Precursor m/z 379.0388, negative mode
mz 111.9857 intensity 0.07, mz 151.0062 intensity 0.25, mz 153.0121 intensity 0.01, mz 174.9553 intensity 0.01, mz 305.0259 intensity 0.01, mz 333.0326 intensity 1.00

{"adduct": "[M+HCOO]-", "neutral_mass": "334.0404", "candidate_formulas": "C13H11ClN6OS (+0.7 ppm), C18H10N2O3S (-1.8 ppm), C12H13Cl2FN4O2 (+1.9 ppm), C18H7F5O (-3.3 ppm), C10H9ClF6N4 (-4.2 ppm); 57 CHNOPSFCl formulas within 5 ppm", "formula": "C13H11ClN6OS", "fragments": "333.0326 C13H10ClN6OS-", "smiles": "Cc1ncc(CNC(=O)c2ccc(-n3cnnn3)cc2Cl)s1", "instrument": "Orbitrap ID-X", "collision_energy": "NCE 15"}
